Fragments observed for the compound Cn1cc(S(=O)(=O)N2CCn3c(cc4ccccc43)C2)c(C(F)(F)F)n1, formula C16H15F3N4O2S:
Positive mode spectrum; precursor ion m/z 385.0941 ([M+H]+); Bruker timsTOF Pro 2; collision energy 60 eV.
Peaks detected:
m=91.055 h=8, m=103.054 h=3, m=115.055 h=12, m=117.065 h=23, m=127.055 h=5, m=128.052 h=5, m=130.066 h=17, m=142.066 h=3, m=143.074 h=21, m=144.081 h=100 [C10H10N+], m=154.066 h=2, m=156.069 h=3, m=157.077 h=3 [C10H9N2+], m=171.092 h=42
